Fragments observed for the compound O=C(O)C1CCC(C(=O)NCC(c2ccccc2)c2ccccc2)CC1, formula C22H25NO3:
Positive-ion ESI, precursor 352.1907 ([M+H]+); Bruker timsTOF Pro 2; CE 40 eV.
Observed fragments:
{181.1019, 100}
{179.0862, 15}
{166.0780, 62}
{165.0704, 22}
{120.0810, 13}
{109.0653, 16}
{103.0545, 41}
{81.0699, 71}
Ion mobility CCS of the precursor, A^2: 192.4
